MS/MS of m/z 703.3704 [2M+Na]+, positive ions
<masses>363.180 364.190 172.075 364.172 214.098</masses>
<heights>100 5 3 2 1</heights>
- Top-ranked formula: C19H24N4O2
- Label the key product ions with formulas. 363.180 C19H24N4NaO2+; 172.075 C11H10NO+
- Candidate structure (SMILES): O=C(NCc1ccn(C2CCCC2)n1)NC1c2ccccc2CC1O
- Instrument: Bruker timsTOF Pro 2
- Which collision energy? 40 eV
- CCS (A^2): 257.7
